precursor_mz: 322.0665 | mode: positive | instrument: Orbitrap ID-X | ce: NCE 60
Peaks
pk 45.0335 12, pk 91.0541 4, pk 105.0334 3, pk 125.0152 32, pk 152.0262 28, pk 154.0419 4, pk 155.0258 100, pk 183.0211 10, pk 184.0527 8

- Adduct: [M+H]+
- Candidate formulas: C16H16ClNO2S (+0.6 ppm), C14H9F6NO (+1.2 ppm), C13H11N3O7 (-1.5 ppm); 35 CHNOPSFCl formulas within 5 ppm
- Give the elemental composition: C16H16ClNO2S
- Assigned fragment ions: 155.0258 C8H8ClO+, 152.0262 C8H7ClN+, 125.0152 C7H6Cl+
- Single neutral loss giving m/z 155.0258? C8H9NOS
- Based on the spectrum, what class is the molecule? Carboxylic acids and derivatives / Amino acids, peptides, and analogues
- Canonical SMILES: COC(=O)C(c1ccccc1Cl)N1CCc2sccc2C1
- What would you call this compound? clopidogrel
